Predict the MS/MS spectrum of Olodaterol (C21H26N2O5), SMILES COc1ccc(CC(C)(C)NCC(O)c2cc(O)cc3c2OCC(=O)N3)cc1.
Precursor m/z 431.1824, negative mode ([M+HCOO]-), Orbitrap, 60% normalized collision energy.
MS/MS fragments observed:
106.0418 15 C7H6O-
123.0320 10 C6H5NO2-
124.0159 8
124.0397 9 C6H6NO2-
134.0241 8 C7H4NO2-
134.0479 12 C7H6N2O-
136.0397 15 C7H6NO2-
151.0267 100 C7H5NO3-
152.0345 28 C7H6NO3-
164.0346 19 C8H6NO3-
175.0266 20 C9H5NO3-
190.0500 24 C10H8NO3-
192.0293 34 C9H6NO4-
206.0449 51 C10H8NO4-
217.0972 8 C12H13N2O2-
343.1652 17 C19H23N2O4-
